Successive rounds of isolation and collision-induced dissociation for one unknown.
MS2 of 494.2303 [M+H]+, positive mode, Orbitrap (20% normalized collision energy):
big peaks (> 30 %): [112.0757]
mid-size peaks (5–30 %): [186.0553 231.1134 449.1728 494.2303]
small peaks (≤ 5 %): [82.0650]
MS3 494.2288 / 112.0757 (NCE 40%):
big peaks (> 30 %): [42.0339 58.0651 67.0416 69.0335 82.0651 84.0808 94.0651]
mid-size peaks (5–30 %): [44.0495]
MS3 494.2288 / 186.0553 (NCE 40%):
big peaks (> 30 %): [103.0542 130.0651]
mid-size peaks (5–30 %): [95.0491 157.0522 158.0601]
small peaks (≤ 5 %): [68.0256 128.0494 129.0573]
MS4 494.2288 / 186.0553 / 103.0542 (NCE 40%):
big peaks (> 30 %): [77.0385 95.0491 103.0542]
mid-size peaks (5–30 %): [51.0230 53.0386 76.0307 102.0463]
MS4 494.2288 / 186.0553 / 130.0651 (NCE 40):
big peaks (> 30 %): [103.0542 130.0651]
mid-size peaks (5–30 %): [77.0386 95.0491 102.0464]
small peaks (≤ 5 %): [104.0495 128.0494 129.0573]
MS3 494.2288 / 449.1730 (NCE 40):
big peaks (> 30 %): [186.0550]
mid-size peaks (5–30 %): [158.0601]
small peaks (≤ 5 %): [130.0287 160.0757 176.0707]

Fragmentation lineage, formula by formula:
C28H28N7O2+, minus C22H18N6O gives C6H10NO+
C28H28N7O2+, minus C17H20N6 gives C11H8NO2+, minus C2O2 gives C9H8N+
C28H28N7O2+, minus C2H7N gives C26H21N6O2+
Which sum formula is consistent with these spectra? C28H27N7O2. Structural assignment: N(C(=O)c1cccc(NC(=O)C=CCN(C)C)c1)c1ccc(Nc2nccc(-c3cccnc3)n2)cc1. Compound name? JNK-IN-7.
